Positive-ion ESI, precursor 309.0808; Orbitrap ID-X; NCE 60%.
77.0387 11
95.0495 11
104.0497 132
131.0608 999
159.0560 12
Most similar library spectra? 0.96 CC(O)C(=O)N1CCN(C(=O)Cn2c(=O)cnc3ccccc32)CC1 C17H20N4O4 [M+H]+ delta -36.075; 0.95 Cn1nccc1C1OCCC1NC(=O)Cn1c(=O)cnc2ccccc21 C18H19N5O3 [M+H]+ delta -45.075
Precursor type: [M+H]+
Provide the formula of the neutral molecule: C16H12N4OS
What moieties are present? thioether, benzene ring, imidazole, pyrimidine
Propose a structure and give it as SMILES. c1cccc2nc(CSc3nc(=O)c4ccccc4[nH]3)[nH]c12
